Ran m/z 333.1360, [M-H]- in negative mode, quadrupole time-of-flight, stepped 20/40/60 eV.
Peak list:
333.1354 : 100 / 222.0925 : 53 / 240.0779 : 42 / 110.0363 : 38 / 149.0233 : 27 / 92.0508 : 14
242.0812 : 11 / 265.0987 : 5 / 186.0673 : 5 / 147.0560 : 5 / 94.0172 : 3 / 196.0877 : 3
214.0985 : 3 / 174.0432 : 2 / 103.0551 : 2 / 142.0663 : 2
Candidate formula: C19H18N4O2
Structure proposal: C(c1ccccc1)C(NC(=O)c1cc[nH]n1)C(=O)Nc1ccccc1
